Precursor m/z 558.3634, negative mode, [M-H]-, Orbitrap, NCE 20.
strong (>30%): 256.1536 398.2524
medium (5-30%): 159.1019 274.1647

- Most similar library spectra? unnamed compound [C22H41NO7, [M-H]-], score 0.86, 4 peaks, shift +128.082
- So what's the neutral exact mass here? 559.3720
- Formula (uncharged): C29H53NO9
- Precursor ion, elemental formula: C29H52NO9-
- Annotate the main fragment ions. 398.2524 C21H36NO6-; 256.1536 C13H22NO4-; 159.1019 C8H15O3-
- Compound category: Carboxylic acids and derivatives / Amino acids, peptides, and analogues
- Molecular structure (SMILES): CC(C)CCCCC(CC(=O)NC(CO)C(=O)O)OC(=O)CC(CCC(C)C)OC(=O)CC(O)CCC(C)C
